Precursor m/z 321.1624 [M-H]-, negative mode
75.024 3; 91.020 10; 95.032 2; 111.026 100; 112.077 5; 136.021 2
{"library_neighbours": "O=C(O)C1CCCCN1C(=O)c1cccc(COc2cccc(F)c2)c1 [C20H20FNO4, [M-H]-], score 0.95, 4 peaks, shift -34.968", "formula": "C17H23FN2O3", "fragments": "112.077 C6H10NO-; 111.026 C6H4FO-", "smiles": "CCOc1c(F)cccc1C(=O)NCCNC(=O)C1CCCC1", "instrument": "Bruker timsTOF Pro 2", "collision_energy": "60 eV", "ccs": "178.8"}
